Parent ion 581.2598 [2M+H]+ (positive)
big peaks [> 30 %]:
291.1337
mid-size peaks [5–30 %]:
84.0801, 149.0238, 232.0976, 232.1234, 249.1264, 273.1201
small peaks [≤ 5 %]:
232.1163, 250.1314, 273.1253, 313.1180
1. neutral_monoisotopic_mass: 290.1267
2. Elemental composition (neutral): C15H18N2O4
3. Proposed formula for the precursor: C30H37N4O8+
4. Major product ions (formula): 291.1337 C15H19N2O4+; 232.0976 C13H14NO3+; 149.0238 C8H5O3+; 84.0801 C5H10N+
5. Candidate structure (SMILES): CC(=O)NC1CCCN(C(=O)c2ccc(C(=O)O)cc2)C1
6. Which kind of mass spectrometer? Bruker timsTOF Pro 2
7. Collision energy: 20/40/60 eV combined
8. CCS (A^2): 255.5
